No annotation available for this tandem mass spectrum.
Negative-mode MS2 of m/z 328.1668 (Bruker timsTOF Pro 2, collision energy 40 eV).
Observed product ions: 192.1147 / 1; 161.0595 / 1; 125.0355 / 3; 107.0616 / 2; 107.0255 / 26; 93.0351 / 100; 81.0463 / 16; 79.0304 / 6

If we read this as [M-H]-, the neutral should be 328.1668 + 1.0073 = 329.1741 Da.
Of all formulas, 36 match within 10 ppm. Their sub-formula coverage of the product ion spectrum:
C18H23N3O3 +0.4 ppm, 100%
C11H23N9OS -1.7 ppm, 100%
C13H24ClN7O +3.0 ppm, 100%
C15H24FN3O4 -3.1 ppm, 100%
C14H19N9O +8.6 ppm, 100%
Although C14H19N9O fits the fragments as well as C18H23N3O3 does, the formula is C18H23N3O3 (+0.4 ppm, RDBE 9).
Fragment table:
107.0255 C5H3N2O-, loss of C13H19NO2
93.0351 C6H5O-, loss of C12H17N3O2
81.0463 C4H5N2-, loss of C14H17NO3
79.0304 C4H3N2-, loss of C14H19NO3
Likely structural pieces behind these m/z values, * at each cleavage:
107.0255 *C(=O)Cc1ccn[nH]1
93.0351 *Oc1ccccc1
81.0463 *Cc1ccn[nH]1
79.0304 *Cc1ccn[nH]1
The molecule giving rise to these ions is CC1(C)CN(C(=O)Cc2ccn[nH]2)CC(COc2ccccc2)O1 (C18H23N3O3).
